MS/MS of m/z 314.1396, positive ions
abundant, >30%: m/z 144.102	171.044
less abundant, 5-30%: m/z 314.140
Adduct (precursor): [M+H]+
Possible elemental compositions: C15H20FNO5 (-0.7 ppm), C18H19NO4 (+2.9 ppm), C11H16FN7O3 (+7.8 ppm); 35 CHNOPSFCl formulas within 10 ppm
Elemental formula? C18H19NO4
Annotate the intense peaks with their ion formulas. 171.044 C11H7O2+, 144.102 C7H14NO2+
Canonical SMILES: COC(=O)C1CCN(C(=O)c2cc3ccccc3cc2O)CC1
Instrument: Bruker timsTOF Pro 2
CE: 20 eV
CCS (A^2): 174.8
